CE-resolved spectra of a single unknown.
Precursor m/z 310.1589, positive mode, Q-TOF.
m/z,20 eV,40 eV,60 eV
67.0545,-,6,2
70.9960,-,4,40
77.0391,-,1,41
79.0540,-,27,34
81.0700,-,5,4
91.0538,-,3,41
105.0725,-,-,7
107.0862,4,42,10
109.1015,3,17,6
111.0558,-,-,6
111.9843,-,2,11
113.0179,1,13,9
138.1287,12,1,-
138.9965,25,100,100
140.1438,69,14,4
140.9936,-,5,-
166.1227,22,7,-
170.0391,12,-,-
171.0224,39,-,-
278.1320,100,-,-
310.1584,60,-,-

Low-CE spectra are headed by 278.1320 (C14H20N3OS+); high-CE spectra are headed by 138.9965 (C5H3N2OS+).
- Ion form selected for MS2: [M+H-H2O]+
- Elemental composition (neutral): C15H25N3O3S
- SMILES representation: COCc1csc(NC(=O)N(C)CC2(O)CCCCCC2)n1
